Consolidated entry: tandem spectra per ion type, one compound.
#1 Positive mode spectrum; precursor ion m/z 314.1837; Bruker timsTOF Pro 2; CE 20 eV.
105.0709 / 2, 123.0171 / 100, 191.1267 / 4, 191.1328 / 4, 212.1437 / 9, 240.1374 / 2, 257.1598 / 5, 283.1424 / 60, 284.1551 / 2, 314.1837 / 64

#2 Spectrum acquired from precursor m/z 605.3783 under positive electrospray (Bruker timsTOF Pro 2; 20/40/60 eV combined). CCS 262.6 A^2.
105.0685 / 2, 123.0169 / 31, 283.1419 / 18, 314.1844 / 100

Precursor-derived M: 291.1945 from 314.1837 as [M+Na]+; 291.1945 from 605.3783 as [2M+Na]+.
1. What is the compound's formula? C16H25N3O2
2. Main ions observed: from the [M+Na]+ precursor, 283.1424 C15H20N2NaO2+; 191.1328 C12H17NO+; 123.0171 C3H4N2NaO2+
3. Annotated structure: CCC(NCC(=O)NC(=O)NC)C(C)(C)c1ccccc1
4. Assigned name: 3-methyl-1-{2-[(2-methyl-2-phenylpentan-3-yl)amino]acetyl}urea
